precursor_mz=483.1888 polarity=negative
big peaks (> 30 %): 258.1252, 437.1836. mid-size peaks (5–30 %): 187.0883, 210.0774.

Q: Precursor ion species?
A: [M+HCOO]-
Q: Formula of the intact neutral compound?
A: C23H26N4O5
Q: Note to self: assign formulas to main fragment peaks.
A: 437.1836 C23H25N4O5-, 258.1252 C14H16N3O2-, 187.0883 C11H11N2O-
Q: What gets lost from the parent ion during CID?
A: CH2O2 (formic acid from the adduct) to 437.1836
Q: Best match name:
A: 3-(4-{[(3,5-DIMETHOXYPHENYL)CARBAMOYL]METHYL}-3-OXO-3,4-DIHYDROQUINOXALIN-2-YL)-N-ETHYLPROPANAMIDE
Q: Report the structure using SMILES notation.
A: CCNC(=O)CCc1nc2ccccc2n(CC(=O)Nc2cc(OC)cc(OC)c2)c1=O
Q: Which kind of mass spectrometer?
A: Orbitrap ID-X
Q: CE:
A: NCE 20
